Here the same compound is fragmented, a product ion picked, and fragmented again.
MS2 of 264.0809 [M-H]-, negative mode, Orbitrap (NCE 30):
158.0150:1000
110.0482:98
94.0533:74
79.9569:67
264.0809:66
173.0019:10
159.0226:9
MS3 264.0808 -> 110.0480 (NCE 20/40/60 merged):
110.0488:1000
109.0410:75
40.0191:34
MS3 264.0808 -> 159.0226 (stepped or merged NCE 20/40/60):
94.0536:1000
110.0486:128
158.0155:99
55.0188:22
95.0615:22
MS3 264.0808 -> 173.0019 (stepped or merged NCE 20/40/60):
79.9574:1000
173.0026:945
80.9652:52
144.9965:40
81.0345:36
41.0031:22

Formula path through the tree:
C12H14N3O2S- -(C7H7N)-> C5H7N2O2S-
FORMULA: C12H15N3O2S
SMILES: Cc1n[nH]c(C)c1S(=O)(=O)N(C)c1ccccc1
